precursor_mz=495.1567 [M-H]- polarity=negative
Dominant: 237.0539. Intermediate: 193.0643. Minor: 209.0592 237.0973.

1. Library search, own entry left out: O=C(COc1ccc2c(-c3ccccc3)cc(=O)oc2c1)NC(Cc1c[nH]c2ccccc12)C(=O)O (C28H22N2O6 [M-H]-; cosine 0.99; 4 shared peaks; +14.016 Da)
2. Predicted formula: C29H24N2O6
3. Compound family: Neoflavonoids
4. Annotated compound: EiM07-19711
5. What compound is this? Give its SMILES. CC(Oc1ccc2c(-c3ccccc3)cc(=O)oc2c1)C(=O)NC(Cc1c[nH]c2ccccc12)C(=O)O
6. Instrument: Orbitrap ID-X
7. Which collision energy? NCE 60%
